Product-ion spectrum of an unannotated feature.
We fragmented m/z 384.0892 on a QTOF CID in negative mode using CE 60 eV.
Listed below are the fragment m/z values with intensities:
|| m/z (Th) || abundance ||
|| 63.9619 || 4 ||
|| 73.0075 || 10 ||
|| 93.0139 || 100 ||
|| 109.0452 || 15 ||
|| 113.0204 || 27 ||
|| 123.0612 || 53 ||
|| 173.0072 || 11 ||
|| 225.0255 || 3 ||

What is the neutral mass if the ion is [M-H]-? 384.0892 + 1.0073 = 385.0965 Da.
Formula: C18H18F3NO3S, +1.4 ppm, RDBE 9 (one of 146 candidates at 10 ppm).
Given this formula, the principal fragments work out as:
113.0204 C6H3F2-, loss of C12H14FNO3S
109.0452 C7H6F-, loss of C11H11F2NO3S
93.0139 C6H2F-, loss of C12H15F2NO3S
73.0075 C6H-, loss of C12H16F3NO3S
63.9619 O2S-, loss of C18H17F3NO
Substructures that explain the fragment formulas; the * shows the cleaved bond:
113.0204 *c1ccc(F)cc1F
109.0452 *c1ccc(C)c(F)c1
ID: Cc1ccc(S(=O)(=O)NC2(c3ccc(F)cc3F)CCOCC2)cc1F  FORMULA: C18H18F3NO3S
